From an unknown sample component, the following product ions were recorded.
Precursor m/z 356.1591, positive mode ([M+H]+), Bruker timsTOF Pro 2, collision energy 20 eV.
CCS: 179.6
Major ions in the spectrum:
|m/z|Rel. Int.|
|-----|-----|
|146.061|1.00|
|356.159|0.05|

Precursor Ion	C17H21F3N3O2+
Formula	C17H20F3N3O2
Name	N-{1-[(3-cyano-4-methoxyphenyl)methyl]-6-(trifluoromethyl)piperidin-3-yl}acetamide
Smiles	COc1ccc(CN2CC(NC(C)=O)CCC2C(F)(F)F)cc1C#N
